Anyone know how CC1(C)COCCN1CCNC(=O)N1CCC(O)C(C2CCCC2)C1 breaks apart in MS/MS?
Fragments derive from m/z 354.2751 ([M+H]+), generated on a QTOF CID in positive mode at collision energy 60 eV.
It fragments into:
70.066 <12.4> = C4H8N+
79.055 <19.4> = C6H7+
81.070 <20.1> = C6H9+
87.056 <12.9> = C3H7N2O+
91.055 <9.1> = C7H7+
93.071 <20.3> = C7H9+
99.056 <78.6> = C4H7N2O+
107.086 <9.9> = C8H11+
113.071 <43.0> = C5H9N2O+
125.072 <20.5> = C6H9N2O+
139.087 <8.2> = C7H11N2O+
153.103 <13.5> = C8H13N2O+
193.134 <15.4> = C11H17N2O+
221.165 <52.7> = C13H21N2O+
239.176 <100.0> = C13H23N2O2+
